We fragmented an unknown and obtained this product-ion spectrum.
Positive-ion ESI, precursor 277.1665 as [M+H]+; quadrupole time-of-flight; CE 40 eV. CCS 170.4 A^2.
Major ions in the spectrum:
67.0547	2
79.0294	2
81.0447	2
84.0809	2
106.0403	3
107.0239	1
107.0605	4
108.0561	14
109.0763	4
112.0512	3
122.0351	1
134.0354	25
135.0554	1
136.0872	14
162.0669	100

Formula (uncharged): C14H20N4O2
Report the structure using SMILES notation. COC1(CNC(=O)Nc2cnc(C3CC3)nc2)CCC1
Compound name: 1-(2-cyclopropylpyrimidin-5-yl)-3-[(1-methoxycyclobutyl)methyl]urea
